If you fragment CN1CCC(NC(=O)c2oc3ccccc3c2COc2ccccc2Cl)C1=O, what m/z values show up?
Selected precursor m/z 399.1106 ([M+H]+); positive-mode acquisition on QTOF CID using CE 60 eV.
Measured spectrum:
strong (>30%): 194.0756 205.0644 [C15H9O+] 221.0611 [C15H9O2+] 250.0598
medium (5-30%): 105.0757 151.0211 165.0719 165.0759 194.0701 204.0554 221.0564 222.0690 223.0726 249.0552 [C16H9O3+] 249.0725 249.0799 251.0319
weak (<5%): 168.0602 175.1324 183.0482
